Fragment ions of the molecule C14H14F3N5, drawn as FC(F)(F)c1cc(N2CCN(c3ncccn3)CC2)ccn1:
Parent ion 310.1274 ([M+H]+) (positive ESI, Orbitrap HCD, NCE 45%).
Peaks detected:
122.0711[9.0] (C6H8N3+), 133.0633[2.3] (C7H7N3+), 148.0867[100.0] (C8H10N3+), 149.0820[4.1] (C7H9N4+), 161.0446[4.1], 189.0632[12.5] (C8H8F3N2+), 310.1274[11.8] (C14H15F3N5+)
